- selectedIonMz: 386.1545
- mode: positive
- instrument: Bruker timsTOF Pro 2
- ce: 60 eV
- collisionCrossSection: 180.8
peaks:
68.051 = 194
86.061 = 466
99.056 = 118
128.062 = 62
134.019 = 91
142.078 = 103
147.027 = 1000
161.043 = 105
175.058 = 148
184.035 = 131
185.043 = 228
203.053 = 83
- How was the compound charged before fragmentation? [M+H]+
- Neutral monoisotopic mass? 385.1460
- What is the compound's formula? C20H23N3O3S
- Annotated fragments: 185.043 C12H9S+, 147.027 C9H7S+, 86.061 C4H8NO+
- In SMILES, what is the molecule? CCc1nnc(C2CC(O)CN2C(=O)CCCc2csc3ccccc23)o1
